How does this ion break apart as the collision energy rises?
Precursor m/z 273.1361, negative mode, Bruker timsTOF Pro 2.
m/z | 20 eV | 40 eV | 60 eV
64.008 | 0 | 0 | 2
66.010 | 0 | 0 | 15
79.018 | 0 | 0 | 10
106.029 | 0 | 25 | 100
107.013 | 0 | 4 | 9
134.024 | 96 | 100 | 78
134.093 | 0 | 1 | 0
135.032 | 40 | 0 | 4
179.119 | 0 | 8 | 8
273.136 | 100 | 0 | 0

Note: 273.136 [C14H17N4O2-] is the top peak at low CE, replaced by 106.029 [C6H4NO-] once the energy is high.
adduct	[M-H]-
fragments	135.032 C5H3N4O-, 106.029 C6H4NO-
formula	C14H18N4O2
smiles	O=c1cnc(-c2noc(CCCC3CCCC3)n2)c[nH]1
